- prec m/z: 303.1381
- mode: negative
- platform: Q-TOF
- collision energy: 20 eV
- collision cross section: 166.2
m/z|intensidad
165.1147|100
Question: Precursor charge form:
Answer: [M-H]-
Question: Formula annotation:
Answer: C14H17FN6O
Question: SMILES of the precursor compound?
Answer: CN1CCN(C(=O)Nc2ccncc2F)CC1c1ncc[nH]1
